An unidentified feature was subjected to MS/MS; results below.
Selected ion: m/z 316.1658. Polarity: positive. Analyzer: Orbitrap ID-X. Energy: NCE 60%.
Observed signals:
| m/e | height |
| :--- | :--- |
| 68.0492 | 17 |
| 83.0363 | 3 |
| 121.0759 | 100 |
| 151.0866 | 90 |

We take [M+H]+, so the intact neutral weighs 316.1658 - 1.0073 = 315.1585 Da.
Formula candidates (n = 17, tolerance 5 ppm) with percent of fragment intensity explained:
C17H21N3O3 +0.7 ppm, 100%
C10H21N9OS -1.4 ppm, 100%
C14H22FN3O4 -2.9 ppm, 100%
C12H22ClN7O +3.5 ppm, 100%
C11H22N7O2P +4.0 ppm, 100%
Tie-break: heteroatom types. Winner C17H21N3O3 (+0.7 ppm, RDBE 9); runner-up C10H21N9OS needs more element kinds.
Going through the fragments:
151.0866 C8H11N2O+, loss of C9H11NO2
121.0759 C7H9N2+, loss of C10H13NO3
Here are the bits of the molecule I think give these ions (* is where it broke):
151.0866 *Cc1nn(C)c2c1COCC2
The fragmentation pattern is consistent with n1(C)nc(CNC(=O)COc2ccccc2C)c2c1CCOC2, formula C17H21N3O3.
